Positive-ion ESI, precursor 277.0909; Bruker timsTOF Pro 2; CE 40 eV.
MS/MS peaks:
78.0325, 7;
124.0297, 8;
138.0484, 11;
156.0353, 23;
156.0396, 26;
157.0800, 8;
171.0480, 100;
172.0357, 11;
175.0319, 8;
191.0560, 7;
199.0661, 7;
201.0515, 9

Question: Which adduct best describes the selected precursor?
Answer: [M+H]+
Question: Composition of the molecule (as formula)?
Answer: C10H11F3N4O2
Question: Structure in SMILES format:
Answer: CCOCc1nc(-c2cn(C)nc2C(F)(F)F)no1
